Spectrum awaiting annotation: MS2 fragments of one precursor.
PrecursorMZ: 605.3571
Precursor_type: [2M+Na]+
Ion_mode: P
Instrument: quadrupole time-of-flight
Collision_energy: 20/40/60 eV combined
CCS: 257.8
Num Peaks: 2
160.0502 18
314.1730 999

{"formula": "C17H25NO3", "smiles": "COc1cc(C)ccc1OCC(=O)NC1CCCCCC1"}
